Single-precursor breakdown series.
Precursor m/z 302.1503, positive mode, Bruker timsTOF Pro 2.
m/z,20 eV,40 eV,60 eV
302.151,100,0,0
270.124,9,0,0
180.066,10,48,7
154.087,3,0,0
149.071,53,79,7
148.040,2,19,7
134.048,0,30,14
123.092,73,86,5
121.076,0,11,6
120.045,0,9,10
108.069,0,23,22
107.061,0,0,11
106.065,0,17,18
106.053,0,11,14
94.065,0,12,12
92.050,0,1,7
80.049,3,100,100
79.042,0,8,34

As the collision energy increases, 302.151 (C16H20N3O3+) gives way to 80.049 (C5H6N+) as the dominant ion.
1. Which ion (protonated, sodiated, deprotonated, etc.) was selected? [M+H]+
2. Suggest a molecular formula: C16H19N3O3
3. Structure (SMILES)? COC(=O)c1c(C)[nH]c(C(=O)NC(C)c2ccncc2)c1C
4. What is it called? methyl 2,4-dimethyl-5-{[1-(pyridin-4-yl)ethyl]carbamoyl}-1H-pyrrole-3-carboxylate
